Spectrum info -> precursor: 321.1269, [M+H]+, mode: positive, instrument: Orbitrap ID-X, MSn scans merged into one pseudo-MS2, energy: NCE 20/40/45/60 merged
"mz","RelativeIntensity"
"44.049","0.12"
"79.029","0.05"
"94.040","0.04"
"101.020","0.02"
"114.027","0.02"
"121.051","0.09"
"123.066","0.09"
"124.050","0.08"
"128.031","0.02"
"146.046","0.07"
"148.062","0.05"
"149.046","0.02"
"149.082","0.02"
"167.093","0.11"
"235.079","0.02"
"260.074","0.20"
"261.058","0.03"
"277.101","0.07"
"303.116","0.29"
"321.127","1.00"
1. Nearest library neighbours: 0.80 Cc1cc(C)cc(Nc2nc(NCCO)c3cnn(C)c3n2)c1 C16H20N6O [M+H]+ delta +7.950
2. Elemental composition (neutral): C14H14F2N6O
3. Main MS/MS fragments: 303.116 C14H13F2N6+; 260.074 C12H8F2N5+; 44.049 C2H6N+
4. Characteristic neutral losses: H2O (water) to 303.116
5. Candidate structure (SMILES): Cn1ncc2c(NCCO)nc(Nc3ccc(F)c(F)c3)nc21
6. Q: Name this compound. 2-((6-((3,4-difluorophenyl)amino)-1-methyl-1H-pyrazolo[3,4-d]pyrimidin-4-yl)amino)ethanol
